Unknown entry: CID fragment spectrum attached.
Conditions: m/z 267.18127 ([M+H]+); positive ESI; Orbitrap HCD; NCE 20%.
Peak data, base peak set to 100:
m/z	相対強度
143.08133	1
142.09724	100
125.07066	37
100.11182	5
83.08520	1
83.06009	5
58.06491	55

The [M+H]+ assignment implies a neutral mass of 267.18127 - 1.0073 = 266.1740 Da.
5 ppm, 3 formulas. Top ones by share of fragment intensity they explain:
C13H22N4O2 -1.1 ppm, 100%
C8H23ClN8 +2.2 ppm, 30%
C12H26O6 +4.0 ppm, 0%
Fragment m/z 142.09724 (C6H12N3O+) is derivable from C13H22N4O2 only; C8H23ClN8 lacks the atoms for it.
Result: C13H22N4O2 explains the most MS/MS signal at -1.1 ppm, RDBE 5.
Peak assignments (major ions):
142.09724 C6H12N3O+, loss of C7H11NO
125.07066 C6H9N2O+, loss of C7H14N2O
100.11182 C6H14N+, loss of C7H9N3O2
83.06009 C4H7N2+, loss of C9H16N2O2
58.06491 C3H8N+, loss of C10H15N3O2
Identified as Cc1nc(C(C)(C)NC(=O)NCC2CCCC2)no1 (molecular formula C13H22N4O2).
